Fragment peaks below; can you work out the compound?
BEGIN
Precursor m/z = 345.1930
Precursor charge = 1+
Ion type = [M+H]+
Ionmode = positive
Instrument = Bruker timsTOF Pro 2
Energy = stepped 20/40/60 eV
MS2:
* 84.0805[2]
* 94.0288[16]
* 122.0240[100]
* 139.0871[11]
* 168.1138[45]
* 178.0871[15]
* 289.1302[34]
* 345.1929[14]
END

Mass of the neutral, [M+H]+ basis: 345.1930 - 1.0073 = 344.1857 Da
Of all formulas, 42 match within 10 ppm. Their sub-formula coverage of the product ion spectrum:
C11H24N10OS +0.6 ppm, 100%
C16H29N2O4P -2.2 ppm, 100%
C18H24N4O3 +2.6 ppm, 100%
C13H25ClN8O +5.1 ppm, 100%
C12H25N8O2P +5.6 ppm, 100%
Equal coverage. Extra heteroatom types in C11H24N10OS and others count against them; C18H24N4O3 stands (+2.6 ppm, RDBE 9).
Candidate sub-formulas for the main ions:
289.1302 C14H17N4O3+, loss of butene (C4H8)
178.0871 C10H12NO2+, loss of C8H13N3O
168.1138 C8H14N3O+, loss of C10H11NO2
139.0871 C7H11N2O+, loss of C11H14N2O2
122.0240 C6H4NO2+, loss of C12H21N3O
94.0288 C5H4NO+, loss of C13H21N3O2
Suggested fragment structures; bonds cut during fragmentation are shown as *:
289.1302 *Oc1ccc(C(=O)N2CCCC(c3nc(C)no3)C2)cn1
178.0871 *C(=O)c1ccc(OCC(C)C)nc1
168.1138 *N1CCCC(c2nc(C)no2)C1
122.0240 *Oc1ccc(C(*)=O)cn1
Structure: Cc1noc(C2CCCN(C(=O)c3ccc(OCC(C)C)nc3)C2)n1 (C18H24N4O3).
